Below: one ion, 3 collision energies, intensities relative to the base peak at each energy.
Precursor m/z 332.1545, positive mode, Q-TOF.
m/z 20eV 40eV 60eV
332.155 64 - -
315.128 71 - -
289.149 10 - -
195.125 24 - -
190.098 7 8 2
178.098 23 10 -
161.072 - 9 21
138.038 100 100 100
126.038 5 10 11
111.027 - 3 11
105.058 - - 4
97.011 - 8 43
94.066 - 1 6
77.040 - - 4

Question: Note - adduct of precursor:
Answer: [M+H]+
Question: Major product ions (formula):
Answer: 315.128 C16H19N4OS+; 195.125 C9H15N4O+; 178.098 C9H12N3O+; 161.072 C9H9N2O+; 138.038 C7H8NS+; 126.038 C6H8NS+
Question: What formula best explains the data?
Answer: C16H21N5OS
Question: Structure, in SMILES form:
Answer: NC(=O)c1cnn2c1CC(CNCc1nc3c(s1)CCC3)CC2
